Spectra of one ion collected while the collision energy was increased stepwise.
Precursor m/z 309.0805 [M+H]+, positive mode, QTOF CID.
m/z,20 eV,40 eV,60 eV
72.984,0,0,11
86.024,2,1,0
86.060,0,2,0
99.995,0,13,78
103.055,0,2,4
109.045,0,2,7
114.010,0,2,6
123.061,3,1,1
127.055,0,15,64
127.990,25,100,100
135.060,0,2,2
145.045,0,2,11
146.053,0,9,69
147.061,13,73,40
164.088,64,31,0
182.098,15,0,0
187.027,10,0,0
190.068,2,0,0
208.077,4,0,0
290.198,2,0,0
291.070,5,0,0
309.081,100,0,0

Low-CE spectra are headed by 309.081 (C15H15ClFN2O2+); high-CE spectra are headed by 127.990 (C5H3ClNO+).
Fragments: 187.027 C7H8ClN2O2+; 182.098 C10H13FNO+; 164.088 C10H11FN+; 147.061 C10H8F+; 146.053 C10H7F+; 145.045 C10H6F+; 127.990 C5H3ClNO+; 99.995 C4H3ClN+
Formula: C15H14ClFN2O2
Smiles: O=C(c1cc(Cl)c[nH]1)N1CC(O)CC1c1cccc(F)c1
Name: 1-(4-chloro-1H-pyrrole-2-carbonyl)-5-(3-fluorophenyl)pyrrolidin-3-ol
